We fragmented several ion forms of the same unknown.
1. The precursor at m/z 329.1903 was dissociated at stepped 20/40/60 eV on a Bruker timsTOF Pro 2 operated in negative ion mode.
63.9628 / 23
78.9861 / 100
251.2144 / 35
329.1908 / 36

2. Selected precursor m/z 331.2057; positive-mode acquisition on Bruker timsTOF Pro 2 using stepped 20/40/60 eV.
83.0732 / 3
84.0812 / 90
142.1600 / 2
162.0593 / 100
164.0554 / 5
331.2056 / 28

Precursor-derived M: 330.1976 from 329.1903 as [M-H]-, 330.1984 from 331.2057 as [M+H]+.
FORMULA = C16H30N2O3S
FRAGMENTS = from the [M-H]- precursor, 251.2144 C15H27N2O-; 78.9861 CH3O2S-; 63.9628 O2S-
SMILES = C(NC(=O)C1CCCCN1S(C)(=O)=O)C1CCCCCCC1
